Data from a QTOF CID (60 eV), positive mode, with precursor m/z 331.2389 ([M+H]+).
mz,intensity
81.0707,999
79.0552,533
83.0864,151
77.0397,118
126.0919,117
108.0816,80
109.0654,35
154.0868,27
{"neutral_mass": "330.2307", "precursor_ion": "C20H31N2O2+", "fragments": "83.0864 C6H11+, 81.0707 C6H9+, 79.0552 C6H7+", "formula": "C20H30N2O2", "rdbe": "7", "groups": "amide", "smiles": "O=C(NC1CC=CCC1)C1CCCCC1C(=O)NC1CC=CCC1"}
